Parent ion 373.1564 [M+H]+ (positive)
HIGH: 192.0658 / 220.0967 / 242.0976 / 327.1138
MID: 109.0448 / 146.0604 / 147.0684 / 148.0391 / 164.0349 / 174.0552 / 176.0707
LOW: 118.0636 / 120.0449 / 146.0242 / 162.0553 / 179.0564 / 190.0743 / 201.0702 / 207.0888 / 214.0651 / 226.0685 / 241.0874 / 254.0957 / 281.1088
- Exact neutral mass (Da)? 372.1485
- Write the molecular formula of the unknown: C20H21FN2O4
- Precursor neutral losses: C2H6O (ethanol) to 327.1138
- Groups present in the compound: ester, amide, aniline nitrogen, benzene ring, aryl fluoride
- What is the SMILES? CCOC(=O)c1ccc2c(c1)N(CC(=O)NCc1ccc(F)cc1)CCO2
- Which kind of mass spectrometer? Bruker timsTOF Pro 2
- CE: 40 eV
- CCS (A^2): 258.2
